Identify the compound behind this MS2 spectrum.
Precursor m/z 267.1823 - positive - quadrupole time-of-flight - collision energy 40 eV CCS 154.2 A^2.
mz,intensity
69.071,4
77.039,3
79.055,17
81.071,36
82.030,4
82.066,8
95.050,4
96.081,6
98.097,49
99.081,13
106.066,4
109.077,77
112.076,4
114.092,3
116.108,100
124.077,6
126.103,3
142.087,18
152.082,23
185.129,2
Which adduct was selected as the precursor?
[M+H]+
What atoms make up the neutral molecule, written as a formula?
C13H22N4O2
Contained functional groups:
alcohol, urea, piperidine, pyrazole
SMILES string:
Cn1cc(CCNC(=O)N2CCC(CO)CC2)cn1
What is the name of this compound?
4-(hydroxymethyl)-N-[2-(1-methyl-1H-pyrazol-4-yl)ethyl]piperidine-1-carboxamide
